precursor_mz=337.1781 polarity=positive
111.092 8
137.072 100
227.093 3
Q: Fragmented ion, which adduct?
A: [M+H]+
Q: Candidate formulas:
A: C17H25ClN4O (-2.6 ppm), C18H20N6O (+2.9 ppm), C14H25F5O3 (-4.6 ppm), C10H24N8O3S (+4.8 ppm), C9H23F3N6O4 (-7.3 ppm); 39 CHNOPSFCl formulas within 10 ppm
Q: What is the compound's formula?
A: C18H20N6O
Q: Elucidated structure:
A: Cc1nn(C)c(C)c1C(=O)Nc1cccc(-c2nc(C3CC3)n[nH]2)c1
Q: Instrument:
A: Bruker timsTOF Pro 2
Q: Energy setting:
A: 40 eV
Q: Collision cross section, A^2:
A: 191.8
